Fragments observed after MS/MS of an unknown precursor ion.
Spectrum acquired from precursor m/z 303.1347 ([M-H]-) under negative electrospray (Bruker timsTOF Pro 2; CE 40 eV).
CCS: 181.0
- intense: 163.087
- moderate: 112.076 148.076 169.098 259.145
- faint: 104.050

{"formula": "C16H20N2O4", "smiles": "O=C(CN1CCCCCC1=O)NCc1cccc(C(=O)O)c1"}
